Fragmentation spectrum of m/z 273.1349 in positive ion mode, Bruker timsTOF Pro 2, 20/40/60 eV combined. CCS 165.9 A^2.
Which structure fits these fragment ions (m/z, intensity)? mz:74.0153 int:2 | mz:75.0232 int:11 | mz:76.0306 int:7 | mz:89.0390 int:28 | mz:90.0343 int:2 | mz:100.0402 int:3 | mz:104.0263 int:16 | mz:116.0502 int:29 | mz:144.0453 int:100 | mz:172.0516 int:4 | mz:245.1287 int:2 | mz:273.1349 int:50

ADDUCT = [M+H]+
FORMULA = C14H16N4O2
RDBE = 9
SMILES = COC1CCN(C(=O)c2ccc(-n3ccnn3)cc2)C1
NAME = 1-{4-[(3R)-3-methoxypyrrolidine-1-carbonyl]phenyl}-1H-1,2,3-triazole
